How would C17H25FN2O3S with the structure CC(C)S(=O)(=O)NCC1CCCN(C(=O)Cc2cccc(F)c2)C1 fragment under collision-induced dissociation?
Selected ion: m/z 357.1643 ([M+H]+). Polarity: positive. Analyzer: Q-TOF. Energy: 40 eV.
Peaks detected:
         m/z    abundance   annotation
     82.0655           40       C5H8N+
     84.0810           72      C5H10N+
     96.0808           65      C6H10N+
     98.0966          999      C6H12N+
    109.0449          663       C7H6F+
    113.1075           29     C6H13N2+
    114.0373           26      C5H8NS+
    115.1231          294     C6H15N2+
    143.0639           23    C6H11N2S+
    150.0717           22      C9H9FN+
    161.0744          267   C6H13N2OS+
    221.1323          732
    223.1289           60
    234.1291          124   C14H17FNO+
    251.1546           42
